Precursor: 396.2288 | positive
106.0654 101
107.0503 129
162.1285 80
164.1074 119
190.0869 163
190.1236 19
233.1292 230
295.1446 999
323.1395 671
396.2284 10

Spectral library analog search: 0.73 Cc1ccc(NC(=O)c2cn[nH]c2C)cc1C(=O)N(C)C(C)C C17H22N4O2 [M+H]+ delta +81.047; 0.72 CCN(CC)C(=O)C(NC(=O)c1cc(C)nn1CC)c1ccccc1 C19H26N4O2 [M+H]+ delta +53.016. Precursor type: [M+H]+. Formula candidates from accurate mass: C23H29N3O3 (+1.6 ppm), C17H30N7O2P (+4.2 ppm), C23H32ClF2N (+6.0 ppm); 53 CHNOPSFCl formulas within 10 ppm. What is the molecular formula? C23H29N3O3. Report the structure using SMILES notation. CCN(CC)C(=O)C(NC(=O)N(Cc1cccc(O)c1)C1CC1)c1ccccc1. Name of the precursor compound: 2-({cyclopropyl[(3-hydroxyphenyl)methyl]carbamoyl}amino)-N,N-diethyl-2-phenylacetamide. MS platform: Bruker timsTOF Pro 2. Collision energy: 20 eV. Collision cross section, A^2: 195.9.
